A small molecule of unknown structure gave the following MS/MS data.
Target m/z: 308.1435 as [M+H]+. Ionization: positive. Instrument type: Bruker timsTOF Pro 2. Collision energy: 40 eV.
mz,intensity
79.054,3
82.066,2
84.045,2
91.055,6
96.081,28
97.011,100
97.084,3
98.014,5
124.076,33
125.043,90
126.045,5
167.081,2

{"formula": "C15H21N3O2S", "smiles": "CCC(NC(=O)NC1CC(=O)N(C2CC2)C1)c1cccs1"}
